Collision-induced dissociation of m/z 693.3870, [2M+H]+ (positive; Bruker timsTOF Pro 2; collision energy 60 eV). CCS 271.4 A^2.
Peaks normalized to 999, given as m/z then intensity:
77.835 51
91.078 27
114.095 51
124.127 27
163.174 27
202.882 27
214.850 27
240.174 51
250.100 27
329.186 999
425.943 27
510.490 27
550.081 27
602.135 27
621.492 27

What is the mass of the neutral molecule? 346.1893. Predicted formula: C19H26N2O4. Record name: 2,4-dimethyl-5-[1-(2-methylpropanoyl)piperidine-4-amido]benzoic acid. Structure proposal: Cc1cc(C)c(C(=O)O)cc1NC(=O)C1CCN(C(=O)C(C)C)CC1.
